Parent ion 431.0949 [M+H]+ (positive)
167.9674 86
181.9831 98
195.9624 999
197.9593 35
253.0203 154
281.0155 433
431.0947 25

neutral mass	430.0866
candidate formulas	C17H26Cl2F2N2S2 (-1.5 ppm), C20H19ClN4O3S (+2.3 ppm), C19H16F2N6S2 (+7.0 ppm), C16H15FN10S2 (-7.1 ppm); 312 CHNOPSFCl formulas within 10 ppm
formula	C20H19ClN4O3S
fragments	253.0203 C11H10ClN2OS+; 195.9624 C8H3ClNOS+; 167.9674 C7H3ClNS+
smiles	CCN(CC(=O)Nc1ccc(NC(C)=O)cc1)C(=O)c1cc2c(Cl)cncc2s1
instrument	Bruker timsTOF Pro 2
collision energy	20/40/60 eV combined
ccs	188.5
